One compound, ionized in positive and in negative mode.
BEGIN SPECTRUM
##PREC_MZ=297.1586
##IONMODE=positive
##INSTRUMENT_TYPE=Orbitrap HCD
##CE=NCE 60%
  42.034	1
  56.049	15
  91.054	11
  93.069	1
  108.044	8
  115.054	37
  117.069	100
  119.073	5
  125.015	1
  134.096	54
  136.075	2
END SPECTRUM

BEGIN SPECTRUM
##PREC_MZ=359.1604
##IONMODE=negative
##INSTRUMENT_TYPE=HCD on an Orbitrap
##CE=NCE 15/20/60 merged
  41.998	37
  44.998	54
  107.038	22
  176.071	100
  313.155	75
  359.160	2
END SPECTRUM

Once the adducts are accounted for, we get 314.1619 from 297.1586 as [M+H-H2O]+, 314.1622 from 359.1604 as [M+HCOO]-.
Based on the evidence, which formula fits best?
C18H22N2O3
Fragment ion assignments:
from the [M+H-H2O]+ precursor, 134.096 C9H12N+; 117.069 C9H9+; 115.054 C9H7+; 91.054 C7H7+; 56.049 C3H6N+
SMILES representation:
CCOc1ccc(NC(=O)NCC(C)(O)c2ccccc2)cc1
Molecule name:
1-(4-ethoxyphenyl)-3-(2-hydroxy-2-phenylpropyl)urea
